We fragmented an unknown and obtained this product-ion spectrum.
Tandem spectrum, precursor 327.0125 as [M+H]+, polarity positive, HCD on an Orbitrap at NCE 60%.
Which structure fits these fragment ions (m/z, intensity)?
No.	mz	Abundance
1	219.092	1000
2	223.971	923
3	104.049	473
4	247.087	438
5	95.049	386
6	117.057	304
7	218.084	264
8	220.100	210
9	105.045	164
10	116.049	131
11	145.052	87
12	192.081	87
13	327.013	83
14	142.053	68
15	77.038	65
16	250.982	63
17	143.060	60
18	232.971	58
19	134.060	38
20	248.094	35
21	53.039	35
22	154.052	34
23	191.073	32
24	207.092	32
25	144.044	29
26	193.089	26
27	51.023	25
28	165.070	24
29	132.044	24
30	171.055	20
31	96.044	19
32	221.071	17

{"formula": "C16H11BrN2O", "smiles": "O=c1c(Br)cc(-c2ccccn2)cn1-c1ccccc1"}
